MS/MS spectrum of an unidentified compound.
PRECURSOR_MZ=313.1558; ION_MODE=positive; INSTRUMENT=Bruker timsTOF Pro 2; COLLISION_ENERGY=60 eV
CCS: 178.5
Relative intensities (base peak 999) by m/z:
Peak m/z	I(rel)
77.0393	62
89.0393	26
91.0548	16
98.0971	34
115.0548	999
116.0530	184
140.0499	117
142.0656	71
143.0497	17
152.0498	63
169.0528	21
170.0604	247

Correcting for [M+H]+, the parent compound comes out at 313.1558 - 1.0073 = 312.1485 Da.
Mass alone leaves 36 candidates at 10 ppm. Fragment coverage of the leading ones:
C11H20N8OS +1.4 ppm, 71%
C9H22FN6O3P +3.3 ppm, 75%
C18H20N2O3 +3.6 ppm, 85%
C8H18F2N8O3 +4.9 ppm, 83%
Coverage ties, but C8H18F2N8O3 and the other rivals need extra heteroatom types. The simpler C18H20N2O3 is right (+3.6 ppm; RDBE 10).
Working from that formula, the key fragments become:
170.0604 C11H8NO+, loss of C7H13NO2
152.0498 C11H6N+, loss of C7H15NO3
142.0656 C10H8N+, loss of C8H13NO3
140.0499 C10H6N+, loss of C8H15NO3
98.0971 C6H12N+, loss of C12H9NO3
77.0393 C6H5+, loss of C12H16N2O3; phenyl
Cleaved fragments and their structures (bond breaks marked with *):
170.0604 *c1ccc(Oc2ccccc2)cn1
98.0971 *CC1(C)CCCN1*
77.0393 *c1ccccc1
Structure: CC1(CO)CCCN1C(=O)c1ccc(Oc2ccccc2)cn1 (C18H20N2O3).
The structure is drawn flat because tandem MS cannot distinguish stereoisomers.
